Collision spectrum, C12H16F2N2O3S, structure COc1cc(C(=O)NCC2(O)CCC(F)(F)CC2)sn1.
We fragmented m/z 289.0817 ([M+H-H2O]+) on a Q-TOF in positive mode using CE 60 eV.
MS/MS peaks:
mz,intensity
65.039,5
75.023,5
83.030,6
83.990,48
84.975,5
91.055,82
95.030,21
96.037,14
98.978,54
100.993,11
109.045,100
111.061,19
114.003,5
116.018,6
123.056,12
141.996,64
CCS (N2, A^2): 162.7
